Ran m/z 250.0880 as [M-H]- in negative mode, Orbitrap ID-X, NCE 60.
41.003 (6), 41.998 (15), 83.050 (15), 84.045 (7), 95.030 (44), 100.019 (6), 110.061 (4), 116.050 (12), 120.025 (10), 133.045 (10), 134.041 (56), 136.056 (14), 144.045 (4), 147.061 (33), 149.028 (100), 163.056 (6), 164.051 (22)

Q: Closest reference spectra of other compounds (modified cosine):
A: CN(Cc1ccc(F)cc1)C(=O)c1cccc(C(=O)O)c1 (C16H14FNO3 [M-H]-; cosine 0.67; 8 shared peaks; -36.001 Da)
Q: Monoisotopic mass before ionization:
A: 251.0958
Q: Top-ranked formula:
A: C13H14FNO3
Q: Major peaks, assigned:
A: 136.056 C8H7FN-; 134.041 C8H5FN-; 95.030 C6H4F-; 83.050 C5H7O-; 41.998 CNO-
Q: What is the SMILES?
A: CN(Cc1ccc(F)cc1)C(=O)C1(C(=O)O)CC1
